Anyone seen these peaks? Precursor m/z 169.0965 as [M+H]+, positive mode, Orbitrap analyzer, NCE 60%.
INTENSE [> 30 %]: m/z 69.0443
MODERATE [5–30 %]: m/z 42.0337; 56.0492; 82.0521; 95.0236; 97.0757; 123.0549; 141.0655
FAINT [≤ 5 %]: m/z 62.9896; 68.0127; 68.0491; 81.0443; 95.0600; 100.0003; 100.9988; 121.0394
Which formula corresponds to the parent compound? C8H12N2O2
Give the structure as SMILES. CCc1c(C(=O)O)cnn1CC
Which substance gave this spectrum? 1,5-diethyl-1H-pyrazole-4-carboxylic acid
